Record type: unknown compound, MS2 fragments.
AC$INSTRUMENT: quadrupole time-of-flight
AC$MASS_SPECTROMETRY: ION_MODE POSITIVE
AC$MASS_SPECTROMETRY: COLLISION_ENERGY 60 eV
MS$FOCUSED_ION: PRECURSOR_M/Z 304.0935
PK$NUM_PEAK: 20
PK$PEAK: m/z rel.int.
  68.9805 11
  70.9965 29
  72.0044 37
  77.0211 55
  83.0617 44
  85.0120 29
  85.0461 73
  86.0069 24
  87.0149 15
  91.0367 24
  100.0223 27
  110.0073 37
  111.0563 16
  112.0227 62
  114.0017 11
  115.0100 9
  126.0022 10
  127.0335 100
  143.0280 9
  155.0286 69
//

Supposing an [M+H]+ ion, M works out to 304.0935 - 1.0073 = 303.0862 Da.
Of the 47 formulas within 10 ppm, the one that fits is C12H15F2N3O2S (+3.0 ppm, RDBE 6).
Peak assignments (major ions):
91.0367 C4H5F2+, loss of C8H11N3O2S
85.0461 C5H6F+, loss of C7H10FN3O2S
77.0211 C3H3F2+, loss of C9H13N3O2S
Possible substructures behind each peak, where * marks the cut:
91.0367 *C1CC(F)(F)C1
77.0211 *CC(F)(F)C*
These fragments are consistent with 2-{[2-(3,3-difluorocyclobutyl)acetamido]methyl}-4-methyl-1,3-thiazole-5-carboxamide, C12H15F2N3O2S (Cc1nc(CNC(=O)CC2CC(F)(F)C2)sc1C(N)=O).
